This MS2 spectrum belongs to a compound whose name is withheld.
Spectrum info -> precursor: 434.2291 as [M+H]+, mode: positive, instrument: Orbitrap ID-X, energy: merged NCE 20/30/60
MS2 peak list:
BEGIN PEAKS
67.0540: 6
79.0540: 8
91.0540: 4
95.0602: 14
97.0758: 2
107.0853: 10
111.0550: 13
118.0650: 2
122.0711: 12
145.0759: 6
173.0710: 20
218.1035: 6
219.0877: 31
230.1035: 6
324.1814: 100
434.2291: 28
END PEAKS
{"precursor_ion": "C23H28N7O2+", "formula": "C23H27N7O2", "smiles": "Cc1cnc(OCC23CCCC2CN(C(=O)c2ccc(-n4nc(C)cc4C)nn2)C3)nc1"}
